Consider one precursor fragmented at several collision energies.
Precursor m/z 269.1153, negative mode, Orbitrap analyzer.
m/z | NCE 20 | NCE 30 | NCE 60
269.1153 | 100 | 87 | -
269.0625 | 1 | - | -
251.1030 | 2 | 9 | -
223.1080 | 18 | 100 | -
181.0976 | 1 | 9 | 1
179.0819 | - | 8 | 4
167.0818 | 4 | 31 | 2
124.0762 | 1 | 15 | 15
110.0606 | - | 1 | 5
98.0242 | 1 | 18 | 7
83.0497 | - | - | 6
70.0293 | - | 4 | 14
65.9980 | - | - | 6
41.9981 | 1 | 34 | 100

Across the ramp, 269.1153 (C12H17N2O5-) is the base peak at the low end and 41.9981 (CNO-) at the high end.
Question: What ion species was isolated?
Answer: [M-H]-
Question: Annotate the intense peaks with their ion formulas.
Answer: 223.1080 C11H15N2O3-; 167.0818 C8H11N2O2-; 124.0762 C7H10NO-; 98.0242 C4H4NO2-; 70.0293 C3H4NO-; 41.9981 CNO-
Question: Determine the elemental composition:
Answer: C12H18N2O5
Question: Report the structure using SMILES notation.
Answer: c1(C(C)C)onc(C)c1C(=O)NCC(C)(O)C(=O)O
